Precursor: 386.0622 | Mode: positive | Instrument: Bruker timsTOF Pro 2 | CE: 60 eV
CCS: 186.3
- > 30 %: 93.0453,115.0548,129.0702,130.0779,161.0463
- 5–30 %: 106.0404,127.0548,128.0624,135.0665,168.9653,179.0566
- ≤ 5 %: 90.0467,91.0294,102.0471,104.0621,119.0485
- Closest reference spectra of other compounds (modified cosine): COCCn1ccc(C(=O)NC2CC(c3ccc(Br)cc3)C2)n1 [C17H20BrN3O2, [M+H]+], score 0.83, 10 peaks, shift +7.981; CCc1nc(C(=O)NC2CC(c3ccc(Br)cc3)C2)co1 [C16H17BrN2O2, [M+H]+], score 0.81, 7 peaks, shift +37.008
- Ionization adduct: [M+H]+
- Anyone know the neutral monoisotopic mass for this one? 385.0538
- Elemental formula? C17H16BrN5O
- Formula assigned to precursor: C17H17BrN5O+
- Fragment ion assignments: 168.9653 C7H6Br+, 161.0463 C7H5N4O+, 135.0665 C6H7N4+, 130.0779 C10H10+, 129.0702 C10H9+, 128.0624 C10H8+, 127.0548 C10H7+, 115.0548 C9H7+
- Proposed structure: Cc1cnc2nc(C(=O)N3CCC(c4cccc(Br)c4)C3)nn2c1
- What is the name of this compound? 3-(3-bromophenyl)-1-{6-methyl-[1,2,4]triazolo[1,5-a]pyrimidine-2-carbonyl}pyrrolidine
